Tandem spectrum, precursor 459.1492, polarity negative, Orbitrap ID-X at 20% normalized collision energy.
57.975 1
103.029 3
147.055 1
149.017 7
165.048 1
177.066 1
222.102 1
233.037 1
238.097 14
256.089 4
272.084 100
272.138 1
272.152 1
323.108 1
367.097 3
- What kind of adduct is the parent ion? [M-H]-
- Which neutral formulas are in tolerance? C16H27ClF6N2O4 (+0.3 ppm), C25H24N4O3S (-0.9 ppm), C12H23F3N10O4S (-2.6 ppm), C24H29Cl2F3O (+3.7 ppm); 145 CHNOPSFCl formulas within 5 ppm
- MolecularFormula: C25H24N4O3S
- formula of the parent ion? C25H23N4O3S-
- Deduced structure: c1c(C)cccc1NC(=O)CC1C(=O)N(c2ccc(OC)cc2)C(=S)N1Cc1ccncc1
